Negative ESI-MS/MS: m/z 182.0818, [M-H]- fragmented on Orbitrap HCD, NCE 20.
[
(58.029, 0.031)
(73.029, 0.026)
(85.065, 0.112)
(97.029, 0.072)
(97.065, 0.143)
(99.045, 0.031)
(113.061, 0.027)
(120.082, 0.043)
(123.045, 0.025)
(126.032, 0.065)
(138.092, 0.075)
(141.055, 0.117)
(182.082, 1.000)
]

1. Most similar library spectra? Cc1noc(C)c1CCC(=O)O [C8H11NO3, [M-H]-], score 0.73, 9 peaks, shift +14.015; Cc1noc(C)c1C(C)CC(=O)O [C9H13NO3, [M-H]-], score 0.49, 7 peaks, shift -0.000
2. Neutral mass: 183.0895
3. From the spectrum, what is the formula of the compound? C9H13NO3
4. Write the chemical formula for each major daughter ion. 138.092 C8H12NO-; 120.082 C8H10N-
5. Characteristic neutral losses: CO2 (carbon dioxide) to 138.092
6. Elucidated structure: o1nc(C)c(CC(C)C(=O)O)c1C
